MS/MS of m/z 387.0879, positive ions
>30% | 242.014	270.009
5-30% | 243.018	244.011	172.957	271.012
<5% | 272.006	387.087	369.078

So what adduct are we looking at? [M+H]+. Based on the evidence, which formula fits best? C17H20Cl2N2O4. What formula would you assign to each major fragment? 270.009 C12H10Cl2NO2+, 242.014 C11H10Cl2NO+, 172.957 C7H3Cl2O+. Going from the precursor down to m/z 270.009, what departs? C5H11NO2. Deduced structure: CC(CCC(=O)O)NC(=O)C1CCCN1C(=O)c1cc(Cl)cc(Cl)c1. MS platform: Bruker timsTOF Pro 2. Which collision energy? 20 eV. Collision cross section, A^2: 192.6.
